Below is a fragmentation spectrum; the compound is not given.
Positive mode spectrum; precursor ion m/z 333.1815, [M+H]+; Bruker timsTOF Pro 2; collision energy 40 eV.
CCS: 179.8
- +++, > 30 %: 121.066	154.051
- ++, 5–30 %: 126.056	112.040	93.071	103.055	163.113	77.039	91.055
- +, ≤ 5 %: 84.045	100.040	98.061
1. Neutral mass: 332.1736
2. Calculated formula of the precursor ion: C18H25N2O4+
3. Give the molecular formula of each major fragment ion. 154.051 C7H8NO3+; 126.056 C6H8NO2+; 121.066 C8H9O+
4. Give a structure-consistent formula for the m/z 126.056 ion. C6H8NO2+
5. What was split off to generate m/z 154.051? C11H17NO
6. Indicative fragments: 91.055 = benzyl/tropylium, 77.039 = phenyl
7. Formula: C18H24N2O4
8. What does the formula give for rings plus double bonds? 8
9. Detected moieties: amide, imide, benzene ring
10. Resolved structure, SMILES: CC(C)Oc1ccc(CCNC(=O)CCN2C(=O)CCC2=O)cc1
